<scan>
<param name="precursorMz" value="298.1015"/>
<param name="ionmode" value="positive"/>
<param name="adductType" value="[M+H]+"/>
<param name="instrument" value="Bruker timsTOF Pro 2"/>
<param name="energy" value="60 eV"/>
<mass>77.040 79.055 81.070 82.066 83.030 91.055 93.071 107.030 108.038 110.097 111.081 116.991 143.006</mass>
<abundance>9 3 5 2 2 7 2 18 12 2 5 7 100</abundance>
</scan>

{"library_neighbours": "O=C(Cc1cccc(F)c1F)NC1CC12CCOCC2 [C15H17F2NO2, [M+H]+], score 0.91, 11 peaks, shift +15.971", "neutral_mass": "297.0932", "formula": "C15H17ClFNO2", "groups": "amide, benzene ring, aryl fluoride, aryl chloride", "smiles": "O=C(Cc1cccc(Cl)c1F)NC1CC12CCOCC2"}
